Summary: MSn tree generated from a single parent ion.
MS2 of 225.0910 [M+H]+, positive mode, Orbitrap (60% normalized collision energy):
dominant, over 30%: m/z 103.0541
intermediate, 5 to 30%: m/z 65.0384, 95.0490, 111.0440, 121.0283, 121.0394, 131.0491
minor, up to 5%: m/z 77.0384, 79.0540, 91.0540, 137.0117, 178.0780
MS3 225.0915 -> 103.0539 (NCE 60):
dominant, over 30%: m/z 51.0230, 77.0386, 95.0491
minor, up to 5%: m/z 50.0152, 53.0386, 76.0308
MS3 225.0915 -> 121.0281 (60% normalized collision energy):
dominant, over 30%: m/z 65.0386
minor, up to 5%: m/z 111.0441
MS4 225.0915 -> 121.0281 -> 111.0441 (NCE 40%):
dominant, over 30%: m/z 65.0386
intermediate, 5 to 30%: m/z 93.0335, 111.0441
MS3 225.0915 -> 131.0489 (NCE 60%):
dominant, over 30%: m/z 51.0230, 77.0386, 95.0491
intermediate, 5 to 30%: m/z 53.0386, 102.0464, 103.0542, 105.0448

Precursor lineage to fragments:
C15H13O2+ -(C7H6O2)-> C8H7+
C15H13O2+ -(C8H8)-> C7H5O2+
C15H13O2+ -(C6H6O)-> C9H7O+
formula	C15H12O2
class	Linear 1,3-diarylpropanoids / Chalcones and dihydrochalcones
smiles	C(=O)(C=Cc1ccccc1)c1ccc(O)cc1
name	4'-Hydroxychalcone
